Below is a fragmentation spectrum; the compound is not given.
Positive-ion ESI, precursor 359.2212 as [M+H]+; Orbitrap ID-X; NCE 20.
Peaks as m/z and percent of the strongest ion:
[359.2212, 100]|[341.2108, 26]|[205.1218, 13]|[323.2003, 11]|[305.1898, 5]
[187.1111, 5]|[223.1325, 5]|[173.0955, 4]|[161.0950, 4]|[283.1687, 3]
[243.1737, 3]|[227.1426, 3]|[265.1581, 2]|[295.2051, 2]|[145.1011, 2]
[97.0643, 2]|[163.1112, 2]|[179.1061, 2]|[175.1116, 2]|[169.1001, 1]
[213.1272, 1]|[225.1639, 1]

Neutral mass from [M+H]+: 359.2212 - 1.0073 = 358.2139 Da.
Got 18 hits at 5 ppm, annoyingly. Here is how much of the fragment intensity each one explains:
C12H28F2N6O4 -0.2 ppm, 68%
C22H30O4 -1.4 ppm, 76%
C15H30N6O2S -3.3 ppm, 69%
The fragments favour C22H30O4 (-1.4 ppm; RDBE 8).
Fragment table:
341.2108 C22H29O3+, loss of water (H2O)
323.2003 C22H27O2+, loss of two waters (H4O2)
305.1898 C22H25O+, loss of H6O3
223.1325 C13H19O3+, loss of C9H12O
205.1218 C13H17O2+, loss of C9H14O2
187.1111 C13H15O+, loss of C9H16O3
173.0955 C12H13O+, loss of C10H18O3
Give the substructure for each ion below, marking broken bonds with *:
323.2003 *C(=O)CCC1(*)CCC2C3C=CC4=CC(=O)CCC4(C)C3CCC21C
223.1325 *C1CCC2(C)C(CCC2(O)CCC(=O)O)C1*
187.1111 *CCC1C(*)C=CC2=CC(=O)CCC21C
173.0955 *CC1C(*)C=CC2=CC(=O)CCC21C
Annotated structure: Canrenoic acid (C22H30O4), CC12CCC(=O)C=C1C=CC1C2CCC2(C)C1CCC2(O)CCC(=O)O
